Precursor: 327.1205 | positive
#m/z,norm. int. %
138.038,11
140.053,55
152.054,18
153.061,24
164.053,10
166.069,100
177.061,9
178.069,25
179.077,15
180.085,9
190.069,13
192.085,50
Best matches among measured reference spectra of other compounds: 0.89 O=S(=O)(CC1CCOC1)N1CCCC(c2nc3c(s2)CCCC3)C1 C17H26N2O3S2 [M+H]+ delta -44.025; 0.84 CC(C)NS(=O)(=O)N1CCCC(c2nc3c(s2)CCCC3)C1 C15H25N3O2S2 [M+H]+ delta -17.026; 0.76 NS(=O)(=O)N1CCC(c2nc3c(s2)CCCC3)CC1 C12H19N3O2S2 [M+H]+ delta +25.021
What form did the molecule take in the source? [M+H]+
Neutral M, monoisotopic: 326.1123
Identify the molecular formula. C15H22N2O2S2
Major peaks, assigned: 192.085 C11H14NS+, 190.069 C11H12NS+, 179.077 C10H13NS+, 178.069 C10H12NS+, 166.069 C9H12NS+, 153.061 C8H11NS+, 152.054 C8H10NS+, 140.053 C7H10NS+
Lost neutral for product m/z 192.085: C4H9NO2S
Propose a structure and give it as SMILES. O=S(=O)(C1CC1)N1CCCC(c2nc3c(s2)CCCC3)C1
Which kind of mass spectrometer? Bruker timsTOF Pro 2
CE: 60 eV
CCS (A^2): 170.4
